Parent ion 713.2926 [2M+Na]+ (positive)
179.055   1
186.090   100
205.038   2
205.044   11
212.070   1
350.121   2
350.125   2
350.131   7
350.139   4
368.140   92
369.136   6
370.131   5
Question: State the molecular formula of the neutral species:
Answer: C18H23N3O2S
Question: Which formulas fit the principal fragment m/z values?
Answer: 186.090 C10H13NNaO+
Question: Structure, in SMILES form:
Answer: c12ccccc1CCN(C(=O)NCCc1ncc(CC)s1)C2CO
Question: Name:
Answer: N-[2-(5-ethyl-1,3-thiazol-2-yl)ethyl]-1-(hydroxymethyl)-1,2,3,4-tetrahydroisoquinoline-2-carboxamide
Question: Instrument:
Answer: Bruker timsTOF Pro 2
Question: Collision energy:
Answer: 60 eV
Question: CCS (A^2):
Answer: 268.5
